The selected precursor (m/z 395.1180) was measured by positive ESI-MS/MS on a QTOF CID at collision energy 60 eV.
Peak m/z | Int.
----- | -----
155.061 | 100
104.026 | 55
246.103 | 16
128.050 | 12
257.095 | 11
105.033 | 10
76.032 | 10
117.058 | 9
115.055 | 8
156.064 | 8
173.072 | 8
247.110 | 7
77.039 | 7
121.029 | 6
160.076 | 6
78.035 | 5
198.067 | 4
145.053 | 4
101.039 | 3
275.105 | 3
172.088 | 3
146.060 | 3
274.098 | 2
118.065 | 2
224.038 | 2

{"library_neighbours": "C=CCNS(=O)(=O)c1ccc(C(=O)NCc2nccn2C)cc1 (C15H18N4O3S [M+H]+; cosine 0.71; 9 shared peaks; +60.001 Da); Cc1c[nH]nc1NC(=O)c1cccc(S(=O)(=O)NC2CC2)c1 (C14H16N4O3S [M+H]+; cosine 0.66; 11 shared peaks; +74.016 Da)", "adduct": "[M+H]+", "formula": "C20H18N4O3S", "smiles": "O=C(Nc1ccc(-c2ccccn2)cn1)c1ccc(S(=O)(=O)NC2CC2)cc1", "name": "N-{[2,3'-bipyridin]-6'-yl}-4-(cyclopropylsulfamoyl)benzamide"}
